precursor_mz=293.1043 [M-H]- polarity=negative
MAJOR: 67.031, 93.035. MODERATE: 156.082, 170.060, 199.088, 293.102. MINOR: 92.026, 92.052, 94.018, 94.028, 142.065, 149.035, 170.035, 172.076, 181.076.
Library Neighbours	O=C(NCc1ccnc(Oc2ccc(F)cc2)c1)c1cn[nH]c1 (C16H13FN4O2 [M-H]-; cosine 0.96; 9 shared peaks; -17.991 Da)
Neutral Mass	294.1117
Candidate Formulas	C16H14N4O2 (-0.3 ppm), C8H16ClFN8O (-1.3 ppm), C11H14F4N4O (+4.1 ppm), C13H20F2O3S (+4.9 ppm), C11H20FN2O4P (-9.8 ppm); 34 CHNOPSFCl formulas within 10 ppm
Formula	C16H14N4O2
Fragments	199.088 C12H11N2O-, 93.035 C6H5O-, 67.031 C3H3N2-
Smiles	O=C(NCc1ccnc(Oc2ccccc2)c1)c1cn[nH]c1
Instrument	Bruker timsTOF Pro 2
Collision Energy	40 eV
Ccs	173.2
